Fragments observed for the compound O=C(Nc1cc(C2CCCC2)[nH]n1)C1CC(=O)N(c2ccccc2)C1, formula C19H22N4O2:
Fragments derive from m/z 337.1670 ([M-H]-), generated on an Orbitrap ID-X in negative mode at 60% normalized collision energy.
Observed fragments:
Mass	I(rel) [%]
92.0500	14.0
146.0605	7.2
150.1030	100.0
160.0874	5.1
162.1030	5.0
176.0822	52.7
186.0553	5.1
186.1030	18.2
188.1185	25.2
204.1135	50.2
232.1084	25.1
244.1085	4.3
